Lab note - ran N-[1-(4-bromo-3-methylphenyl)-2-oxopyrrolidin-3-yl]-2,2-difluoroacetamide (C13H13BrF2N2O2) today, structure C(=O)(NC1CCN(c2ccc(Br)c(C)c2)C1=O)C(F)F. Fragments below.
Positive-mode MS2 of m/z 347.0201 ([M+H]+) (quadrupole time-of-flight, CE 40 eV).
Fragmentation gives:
# over 30%
197.992
# 5 to 30%
119.074 144.082 145.089 173.085 195.976 224.007 252.003
# up to 5%
118.066 130.066 131.073 189.102 209.955
